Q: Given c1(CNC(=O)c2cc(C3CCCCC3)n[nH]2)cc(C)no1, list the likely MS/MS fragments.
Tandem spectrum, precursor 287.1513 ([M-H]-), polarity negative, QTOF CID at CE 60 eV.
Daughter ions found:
# LARGE (above 30% of base peak)
149.108
# MEDIUM (5-30%)
174.103	147.093	96.009	131.048	106.065	173.109	106.052	81.047	118.040
# SMALL (below 5%)
191.120	132.081
CCS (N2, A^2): 179.5
